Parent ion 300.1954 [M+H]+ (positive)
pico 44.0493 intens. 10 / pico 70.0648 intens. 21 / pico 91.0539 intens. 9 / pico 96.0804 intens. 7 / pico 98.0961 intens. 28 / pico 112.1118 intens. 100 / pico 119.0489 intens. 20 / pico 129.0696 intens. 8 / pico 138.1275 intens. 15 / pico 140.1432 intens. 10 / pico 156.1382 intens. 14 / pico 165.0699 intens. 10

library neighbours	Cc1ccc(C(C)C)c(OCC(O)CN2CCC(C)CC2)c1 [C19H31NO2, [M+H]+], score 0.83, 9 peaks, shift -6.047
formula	C19H25NO2
fragments	112.1118 C7H14N+; 98.0961 C6H12N+; 70.0648 C4H8N+
groups	alcohol; tertiary amine; benzene ring; piperidine
smiles	CC1CCN(CC(O)COc2ccc3ccccc3c2)CC1
instrument	Orbitrap ID-X
collision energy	NCE 60%
